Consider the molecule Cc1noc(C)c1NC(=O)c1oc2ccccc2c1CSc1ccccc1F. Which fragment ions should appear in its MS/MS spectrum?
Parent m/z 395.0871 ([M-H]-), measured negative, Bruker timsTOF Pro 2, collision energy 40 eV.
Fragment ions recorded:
Mass:
127.002 184.041 226.052 237.039
Rel. Int.:
999 123 88 60
assignment:
[C6H4FS-] - [C13H8NO3-] -
